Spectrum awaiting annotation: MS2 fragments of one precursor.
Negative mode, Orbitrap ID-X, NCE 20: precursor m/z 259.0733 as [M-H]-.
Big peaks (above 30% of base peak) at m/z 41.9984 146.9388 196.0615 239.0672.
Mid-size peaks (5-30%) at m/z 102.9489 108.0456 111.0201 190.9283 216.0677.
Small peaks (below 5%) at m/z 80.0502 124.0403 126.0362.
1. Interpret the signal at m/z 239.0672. C10H11N2O5-
2. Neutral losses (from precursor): FH (hydrogen fluoride) to 239.0672
3. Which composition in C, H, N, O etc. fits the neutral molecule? C10H13FN2O5
4. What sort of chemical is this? Nucleosides, nucleotides, and analogues > Pyrimidine nucleosides > Pyrimidine 2-deoxyribonucleosides
5. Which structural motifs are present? alcohol, pyrimidine
6. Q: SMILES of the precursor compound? CC1(F)C(O)C(CO)OC1n1ccc(=O)[nH]c1=O
